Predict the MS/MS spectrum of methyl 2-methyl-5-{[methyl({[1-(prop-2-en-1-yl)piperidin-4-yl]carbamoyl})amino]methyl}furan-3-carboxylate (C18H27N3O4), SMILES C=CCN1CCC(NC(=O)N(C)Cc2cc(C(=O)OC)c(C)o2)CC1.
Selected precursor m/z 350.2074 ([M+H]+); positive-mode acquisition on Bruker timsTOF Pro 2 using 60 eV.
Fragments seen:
167.118[4] C9H15N2O+
153.056[10] C8H9O3+
125.071[8] C6H9N2O+
124.113[13] C8H14N+
122.097[3] C8H12N+
121.029[100] C7H5O2+
96.082[6] C6H10N+
93.034[15] C6H5O+
82.065[7] C5H8N+
80.050[2] C5H6N+
79.018[4] C5H3O+
65.039[4] C5H5+
